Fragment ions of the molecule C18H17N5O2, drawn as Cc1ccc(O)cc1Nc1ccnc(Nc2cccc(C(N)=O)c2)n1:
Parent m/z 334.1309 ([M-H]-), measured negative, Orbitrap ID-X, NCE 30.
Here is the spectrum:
TALL (above 30% of base peak): [334.1295 [C18H16N5O2-],122.0606 [C7H8NO-],65.0140]
MEDIUM (5-30%): [229.0723,160.0510,146.0717]
